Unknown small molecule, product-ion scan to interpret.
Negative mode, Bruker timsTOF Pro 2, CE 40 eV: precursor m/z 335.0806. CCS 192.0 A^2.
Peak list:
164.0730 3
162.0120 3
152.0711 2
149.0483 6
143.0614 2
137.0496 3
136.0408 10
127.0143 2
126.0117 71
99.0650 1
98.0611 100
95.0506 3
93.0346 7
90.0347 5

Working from [M-H]-: M = 335.0806 + 1.0073 = 336.0879 Da.
Mass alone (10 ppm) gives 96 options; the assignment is C16H17ClN2O4, error +0.6 ppm, RDBE 9.
Proposed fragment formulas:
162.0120 C9H5ClN-, loss of C7H11NO4
136.0408 C7H6NO2-, loss of C9H10ClNO2
126.0117 C6H5ClN-, loss of C10H11NO4
98.0611 C5H8NO-, loss of C11H8ClNO3
93.0346 C6H5O-, loss of C10H11ClN2O3
90.0347 C6H4N-, loss of C10H12ClNO4
Formula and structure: C16H17ClN2O4; OC(=O)C1(C(=O)N(C)C2CCN(c3ccccc3Cl)C2=O)CC1
